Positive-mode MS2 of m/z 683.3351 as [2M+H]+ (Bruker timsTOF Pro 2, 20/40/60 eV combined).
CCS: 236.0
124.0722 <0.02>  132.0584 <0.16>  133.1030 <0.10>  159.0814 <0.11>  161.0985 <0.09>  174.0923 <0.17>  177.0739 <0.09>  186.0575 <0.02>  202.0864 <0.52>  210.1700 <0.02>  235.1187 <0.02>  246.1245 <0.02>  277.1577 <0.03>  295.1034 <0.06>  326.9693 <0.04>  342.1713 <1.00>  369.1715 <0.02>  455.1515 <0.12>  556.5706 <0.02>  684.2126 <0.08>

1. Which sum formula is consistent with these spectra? C20H23NO4
2. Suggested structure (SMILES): CCc1cccc(OCC(O)COc2ccc3c(c2)NC(=O)CC3)c1
